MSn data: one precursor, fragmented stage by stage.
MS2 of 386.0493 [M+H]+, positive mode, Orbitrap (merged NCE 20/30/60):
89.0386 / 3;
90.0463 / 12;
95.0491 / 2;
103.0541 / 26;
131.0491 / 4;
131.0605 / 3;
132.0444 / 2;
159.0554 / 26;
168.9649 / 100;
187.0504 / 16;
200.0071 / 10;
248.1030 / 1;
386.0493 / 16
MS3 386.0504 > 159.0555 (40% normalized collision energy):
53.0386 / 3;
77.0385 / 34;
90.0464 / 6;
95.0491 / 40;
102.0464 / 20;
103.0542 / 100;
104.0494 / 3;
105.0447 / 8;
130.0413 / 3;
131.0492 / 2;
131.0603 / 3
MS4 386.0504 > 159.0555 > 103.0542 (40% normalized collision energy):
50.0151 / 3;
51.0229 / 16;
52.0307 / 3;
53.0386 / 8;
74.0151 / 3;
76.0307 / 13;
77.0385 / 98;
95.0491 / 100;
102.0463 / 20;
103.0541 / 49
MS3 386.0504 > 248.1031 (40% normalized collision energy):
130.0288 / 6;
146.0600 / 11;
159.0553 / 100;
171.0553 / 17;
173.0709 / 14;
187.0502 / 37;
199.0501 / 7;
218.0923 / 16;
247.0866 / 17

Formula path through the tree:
C18H17BrN3O2+ -(C9H10BrNO)-> C9H7N2O+ -(CN2O)-> C8H7+
Determine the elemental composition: C18H16BrN3O2
Propose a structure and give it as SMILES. CN(Cc1ccccc1Br)C(=O)Cc1n[nH]c(=O)c2ccccc12
